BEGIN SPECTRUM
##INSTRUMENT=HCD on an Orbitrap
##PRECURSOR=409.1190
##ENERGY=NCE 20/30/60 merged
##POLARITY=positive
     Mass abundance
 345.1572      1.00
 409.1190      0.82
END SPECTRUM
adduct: [M+Na]+
formula: C20H22N2O4S
smiles: CN(C)C(=O)C1c2ccccc2-c2ccccc2C(C(=O)N(C)C)S1(=O)=O
